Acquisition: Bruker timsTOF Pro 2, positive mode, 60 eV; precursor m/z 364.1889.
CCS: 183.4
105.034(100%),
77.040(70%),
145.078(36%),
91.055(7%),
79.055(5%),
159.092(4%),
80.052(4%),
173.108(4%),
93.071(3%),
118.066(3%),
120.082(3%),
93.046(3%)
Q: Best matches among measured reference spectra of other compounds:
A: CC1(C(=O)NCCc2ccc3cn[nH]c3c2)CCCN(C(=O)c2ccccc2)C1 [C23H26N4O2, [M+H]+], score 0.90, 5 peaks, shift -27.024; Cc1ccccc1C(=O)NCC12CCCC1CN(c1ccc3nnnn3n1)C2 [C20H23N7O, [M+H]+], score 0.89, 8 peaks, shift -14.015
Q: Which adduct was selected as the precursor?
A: [M+H]+
Q: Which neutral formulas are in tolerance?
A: C13H26ClF4N5 (+0.9 ppm), C19H21N7O (+2.4 ppm), C19H29N3S2 (+3.7 ppm); 50 CHNOPSFCl formulas within 10 ppm
Q: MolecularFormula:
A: C19H21N7O
Q: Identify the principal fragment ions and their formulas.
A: 173.108 C11H13N2+, 145.078 C9H9N2+, 118.066 C8H8N+, 105.034 C7H5O+, 93.071 C7H9+, 91.055 C7H7+, 79.055 C6H7+, 77.040 C6H5+
Q: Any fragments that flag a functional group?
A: 105.034 = benzoyl, 77.040 = phenyl
Q: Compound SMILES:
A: O=C(NCC12CCCC1CN(c1ccc3nnnn3n1)C2)c1ccccc1
